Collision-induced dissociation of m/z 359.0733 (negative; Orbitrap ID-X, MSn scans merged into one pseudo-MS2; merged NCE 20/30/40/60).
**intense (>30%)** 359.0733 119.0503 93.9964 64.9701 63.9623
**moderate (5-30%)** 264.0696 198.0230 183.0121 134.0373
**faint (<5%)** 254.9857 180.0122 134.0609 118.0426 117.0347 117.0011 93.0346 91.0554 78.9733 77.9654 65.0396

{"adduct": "[M-H]-", "formula": "C14H20N2O5S2", "precursor_ion": "C14H19N2O5S2-", "smiles": "CNS(=O)(=O)C1CCN(S(=O)(=O)c2cccc3c2OCC3)CC1"}
